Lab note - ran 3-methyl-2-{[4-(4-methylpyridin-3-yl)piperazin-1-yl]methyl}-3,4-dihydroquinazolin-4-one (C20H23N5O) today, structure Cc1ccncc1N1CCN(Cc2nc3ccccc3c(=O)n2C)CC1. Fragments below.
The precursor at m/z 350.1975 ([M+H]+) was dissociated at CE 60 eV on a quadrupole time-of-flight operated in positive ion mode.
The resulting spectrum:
65.0397 4
70.0661 30
82.0664 3
92.0500 68
106.0659 6
119.0607 100
120.0807 2
121.0772 5
131.0602 17
132.0682 49
133.0758 10
135.0920 4
145.0755 8
146.0840 11
147.0923 82
159.0928 4
160.0875 13
174.1029 11
175.1112 60
190.1333 5
